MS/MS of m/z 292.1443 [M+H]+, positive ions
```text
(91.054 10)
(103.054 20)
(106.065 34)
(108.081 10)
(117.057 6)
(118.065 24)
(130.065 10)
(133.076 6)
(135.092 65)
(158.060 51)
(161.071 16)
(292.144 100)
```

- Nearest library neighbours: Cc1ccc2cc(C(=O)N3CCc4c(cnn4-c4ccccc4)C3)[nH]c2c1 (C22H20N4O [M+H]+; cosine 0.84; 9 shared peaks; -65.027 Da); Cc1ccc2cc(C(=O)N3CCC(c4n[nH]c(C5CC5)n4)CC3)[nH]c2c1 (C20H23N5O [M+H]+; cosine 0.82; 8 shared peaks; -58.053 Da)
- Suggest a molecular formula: C18H17N3O
- What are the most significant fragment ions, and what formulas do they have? 158.060 C10H8NO+; 135.092 C8H11N2+; 118.065 C8H8N+; 106.065 C7H8N+; 103.054 C8H7+
- Top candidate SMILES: Cc1cccc2cc(C(=O)N3CCc4ncccc4C3)[nH]c12
- Which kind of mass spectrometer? Orbitrap ID-X
- Which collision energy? stepped or merged NCE 20/45/60
